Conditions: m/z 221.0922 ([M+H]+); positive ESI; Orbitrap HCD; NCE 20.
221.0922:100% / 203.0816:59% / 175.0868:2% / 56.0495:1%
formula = C11H12N2O3
fragments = 203.0816 C11H11N2O2+
smiles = O=C(O)c1cccc(N2CCCNC2=O)c1
